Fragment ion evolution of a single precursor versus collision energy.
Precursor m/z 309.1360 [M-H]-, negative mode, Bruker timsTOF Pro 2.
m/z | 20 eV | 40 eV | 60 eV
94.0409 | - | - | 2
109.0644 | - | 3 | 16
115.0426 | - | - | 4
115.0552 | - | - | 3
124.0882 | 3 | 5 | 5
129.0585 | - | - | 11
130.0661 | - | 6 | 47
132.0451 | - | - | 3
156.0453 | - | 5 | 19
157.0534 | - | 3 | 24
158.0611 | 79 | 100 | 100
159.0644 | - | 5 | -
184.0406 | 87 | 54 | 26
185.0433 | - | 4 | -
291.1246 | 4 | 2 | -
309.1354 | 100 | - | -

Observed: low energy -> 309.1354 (C17H17N4O2-) base peak; high energy -> 158.0611 (C10H8NO-) base peak.
1. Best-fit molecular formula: C17H18N4O2
2. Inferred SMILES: CCc1cc(NC(=O)Cc2cc3ccccc3[nH]c2=O)n(C)n1
